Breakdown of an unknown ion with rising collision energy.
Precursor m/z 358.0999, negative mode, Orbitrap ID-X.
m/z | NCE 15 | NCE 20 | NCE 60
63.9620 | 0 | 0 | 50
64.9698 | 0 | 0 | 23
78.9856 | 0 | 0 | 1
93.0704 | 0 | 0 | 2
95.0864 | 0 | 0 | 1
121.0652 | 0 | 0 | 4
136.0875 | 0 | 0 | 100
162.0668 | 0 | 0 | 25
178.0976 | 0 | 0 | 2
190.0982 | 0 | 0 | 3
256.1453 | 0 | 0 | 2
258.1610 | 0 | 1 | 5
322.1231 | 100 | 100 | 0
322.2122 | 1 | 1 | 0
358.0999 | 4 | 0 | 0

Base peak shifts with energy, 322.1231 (C15H20N3O3S-) first, then 136.0875 (C7H10N3-) at the top of the ramp.
{"adduct": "[M+Cl]-", "formula": "C15H21N3O3S", "smiles": "Cc1c(NC(=O)C2CC23CCS(=O)(=O)CC3)n[nH]c1C1CC1"}
